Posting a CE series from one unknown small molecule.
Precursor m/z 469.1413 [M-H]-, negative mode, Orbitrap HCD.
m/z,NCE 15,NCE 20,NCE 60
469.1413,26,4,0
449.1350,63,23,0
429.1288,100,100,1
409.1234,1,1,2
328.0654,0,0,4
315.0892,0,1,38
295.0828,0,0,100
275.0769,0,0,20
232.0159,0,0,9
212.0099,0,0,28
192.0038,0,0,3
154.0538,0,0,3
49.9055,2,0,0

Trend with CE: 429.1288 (C23H18FN6S-) dominant early, 295.0828 (C13H13F2N4S-) dominant late.
Question: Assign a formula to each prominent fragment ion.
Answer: 449.1350 C23H19F2N6S-; 429.1288 C23H18FN6S-; 315.0892 C13H14F3N4S-; 295.0828 C13H13F2N4S-; 275.0769 C13H12FN4S-; 212.0099 C8H4F2N3S-
Question: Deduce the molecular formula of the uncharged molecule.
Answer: C23H21F3N6S
Question: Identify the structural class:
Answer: Thienopyrimidines
Question: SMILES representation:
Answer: N#Cc1cc2cc(CN3CCC(Nc4ncnc5sc(CC(F)(F)F)cc45)CC3)ccc2[nH]1
